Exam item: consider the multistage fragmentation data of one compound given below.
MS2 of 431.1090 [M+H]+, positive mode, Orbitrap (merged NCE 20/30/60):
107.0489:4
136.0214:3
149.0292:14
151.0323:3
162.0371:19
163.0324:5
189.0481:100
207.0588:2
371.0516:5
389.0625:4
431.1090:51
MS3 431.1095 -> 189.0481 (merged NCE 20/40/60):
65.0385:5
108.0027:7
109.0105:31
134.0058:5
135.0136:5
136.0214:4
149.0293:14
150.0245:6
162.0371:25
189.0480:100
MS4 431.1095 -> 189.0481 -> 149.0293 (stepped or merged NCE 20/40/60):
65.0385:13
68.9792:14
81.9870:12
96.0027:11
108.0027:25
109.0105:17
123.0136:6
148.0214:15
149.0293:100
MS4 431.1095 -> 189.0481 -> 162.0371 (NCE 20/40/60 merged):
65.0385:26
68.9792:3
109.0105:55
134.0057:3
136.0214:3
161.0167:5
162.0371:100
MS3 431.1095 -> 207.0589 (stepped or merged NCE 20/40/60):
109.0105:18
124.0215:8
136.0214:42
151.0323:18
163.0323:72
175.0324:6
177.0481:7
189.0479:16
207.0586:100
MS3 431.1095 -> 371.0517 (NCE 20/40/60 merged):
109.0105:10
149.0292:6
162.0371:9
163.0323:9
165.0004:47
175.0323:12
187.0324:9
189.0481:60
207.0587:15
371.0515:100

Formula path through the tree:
C21H23N2O4S2+ -(C11H14O4S)-> C10H9N2S+ -(C2H2N)-> C8H7NS+
C21H23N2O4S2+ -(C11H14O4S)-> C10H9N2S+ -(CHN)-> C9H8NS+
C21H23N2O4S2+ -(C11H12O3S)-> C10H11N2OS+
C21H23N2O4S2+ -(C3H8O)-> C18H15N2O3S2+
Formula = C21H22N2O4S2
Smiles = CC(C)S(=O)(=O)c1ccc(CC(=O)OC2CN(c3nc4ccccc4s3)C2)cc1
